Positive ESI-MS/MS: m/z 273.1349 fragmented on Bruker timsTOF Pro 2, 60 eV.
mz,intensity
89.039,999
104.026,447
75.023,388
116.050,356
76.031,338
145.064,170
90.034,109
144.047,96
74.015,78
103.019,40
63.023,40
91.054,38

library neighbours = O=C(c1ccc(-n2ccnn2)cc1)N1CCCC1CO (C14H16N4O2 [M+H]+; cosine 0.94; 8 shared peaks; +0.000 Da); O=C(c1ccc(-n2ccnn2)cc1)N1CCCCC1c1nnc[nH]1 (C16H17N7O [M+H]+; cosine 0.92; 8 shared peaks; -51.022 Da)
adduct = [M+H]+
neutral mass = 272.1273
formula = C14H16N4O2
fragments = 145.064 C10H9O+, 116.050 C8H6N+, 103.019 C7H3O+, 90.034 C6H4N+, 89.039 C7H5+, 76.031 C6H4+, 75.023 C6H3+, 74.015 C6H2+
groups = amide, methoxy, benzene ring, pyrrolidine
smiles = C1CC(OC)CN1C(=O)c1ccc(-n2ccnn2)cc1
